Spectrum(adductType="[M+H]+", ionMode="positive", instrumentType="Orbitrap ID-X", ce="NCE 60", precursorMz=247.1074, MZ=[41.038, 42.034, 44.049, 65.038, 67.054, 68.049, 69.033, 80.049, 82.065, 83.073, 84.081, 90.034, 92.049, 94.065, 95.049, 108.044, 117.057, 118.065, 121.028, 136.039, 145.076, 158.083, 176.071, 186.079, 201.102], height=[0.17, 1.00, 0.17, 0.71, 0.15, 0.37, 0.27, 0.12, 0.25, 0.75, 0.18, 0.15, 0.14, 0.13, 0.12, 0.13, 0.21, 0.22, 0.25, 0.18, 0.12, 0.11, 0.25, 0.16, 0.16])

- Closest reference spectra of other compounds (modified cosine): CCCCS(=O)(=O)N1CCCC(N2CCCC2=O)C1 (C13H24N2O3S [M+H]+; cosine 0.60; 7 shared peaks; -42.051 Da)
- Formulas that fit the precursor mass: C10H18ClF3O (+1.2 ppm), C13H14N2O3 (-1.3 ppm), C8H15ClN6O (+2.2 ppm), C5H16ClFN6O2 (-2.5 ppm), C7H15N6O2P (+2.9 ppm); 8 CHNOPSFCl formulas within 5 ppm
- Anyone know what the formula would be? C13H14N2O3
- Assigned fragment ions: 201.102 C12H13N2O+, 186.079 C11H10N2O+, 121.028 C7H5O2+
- Total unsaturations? 8
- Substructure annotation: carboxylic acid; methoxy; benzene ring; pyrazole
- Annotated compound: 3-(3,5-dimethyl-1H-pyrazol-1-yl)-4-methoxybenzoic acid
- Best-matching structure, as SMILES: COc1ccc(C(=O)O)cc1-n1nc(C)cc1C
